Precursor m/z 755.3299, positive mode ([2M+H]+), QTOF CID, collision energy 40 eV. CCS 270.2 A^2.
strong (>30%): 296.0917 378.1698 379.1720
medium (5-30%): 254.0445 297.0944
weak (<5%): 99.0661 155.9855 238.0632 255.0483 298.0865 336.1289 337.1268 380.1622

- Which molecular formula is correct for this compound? C18H24ClN5O2
- Annotated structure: CC(C)n1cnnc1CNC(=O)c1cnc(OC2CCCCC2)c(Cl)c1
